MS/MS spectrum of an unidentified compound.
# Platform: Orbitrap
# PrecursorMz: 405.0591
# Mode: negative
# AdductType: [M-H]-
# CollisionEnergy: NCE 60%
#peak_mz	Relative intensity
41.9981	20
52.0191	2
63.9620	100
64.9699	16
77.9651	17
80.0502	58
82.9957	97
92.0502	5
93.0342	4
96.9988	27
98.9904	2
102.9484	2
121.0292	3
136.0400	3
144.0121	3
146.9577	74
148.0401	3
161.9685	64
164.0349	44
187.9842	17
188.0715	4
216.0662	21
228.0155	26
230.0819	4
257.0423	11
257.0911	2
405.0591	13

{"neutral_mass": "406.0657", "fragments": "146.9577 C4H3O2S2-; 82.9957 C4H3S-; 63.9620 O2S-", "formula": "C18H18N2O5S2", "rdbe": "11", "smiles": "O=C(c1ccc2c(c1)OCO2)N1CC2CC1CC2NS(=O)(=O)c1cccs1"}
